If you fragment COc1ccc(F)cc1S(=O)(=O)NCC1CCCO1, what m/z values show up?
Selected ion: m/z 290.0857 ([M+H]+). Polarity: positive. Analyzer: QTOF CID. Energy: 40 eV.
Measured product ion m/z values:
mz_values: [67.054,77.039,85.065,95.029,97.045,113.040,141.035,189.002]
intensity_values: [8,27,11,100,55,13,18,15]
ann: ["C5H7+","C6H5+","C5H9O+","C6H4F+","C6H6F+","C6H6FO+",null,"C7H6FO3S+"]
CCS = 157.9
